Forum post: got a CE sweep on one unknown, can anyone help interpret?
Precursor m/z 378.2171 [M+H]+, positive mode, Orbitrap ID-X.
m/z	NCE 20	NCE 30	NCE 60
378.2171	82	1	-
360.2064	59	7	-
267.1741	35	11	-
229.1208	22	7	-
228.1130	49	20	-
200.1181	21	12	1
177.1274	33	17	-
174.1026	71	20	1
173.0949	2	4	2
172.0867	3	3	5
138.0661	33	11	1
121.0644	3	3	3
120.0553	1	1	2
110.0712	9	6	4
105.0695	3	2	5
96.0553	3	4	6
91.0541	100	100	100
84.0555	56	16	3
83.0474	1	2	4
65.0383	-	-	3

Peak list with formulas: 360.2064 C23H26N3O+, 228.1130 C13H14N3O+, 200.1181 C12H14N3+, 177.1274 C12H17O+, 174.1026 C10H12N3+, 138.0661 C6H8N3O+, 91.0541 C7H7+, 84.0555 C3H6N3+
Candidate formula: C23H27N3O2
Identify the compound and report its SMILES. Cc1ccc(C(C)C)c(OC(C)C(=O)Nc2ccnn2Cc2ccccc2)c1
